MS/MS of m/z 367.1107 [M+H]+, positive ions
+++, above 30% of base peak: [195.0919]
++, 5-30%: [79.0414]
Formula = C20H18N2O3S
Fragments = 195.0919 C13H11N2+; 79.0414 C5H5N+
Smiles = COc1ccc(S(=O)(=O)Nc2ccccc2C=Cc2ccncc2)cc1
Instrument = Orbitrap ID-X
Collision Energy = NCE 60%
